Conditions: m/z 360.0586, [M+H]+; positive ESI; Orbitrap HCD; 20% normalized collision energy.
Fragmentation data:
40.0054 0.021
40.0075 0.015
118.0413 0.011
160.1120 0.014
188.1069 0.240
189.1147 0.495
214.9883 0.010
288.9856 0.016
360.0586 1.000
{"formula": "C18H18BrNO2", "smiles": "O=C(c1ccc(COc2ccc(Br)cc2)cc1)N1CCCC1"}
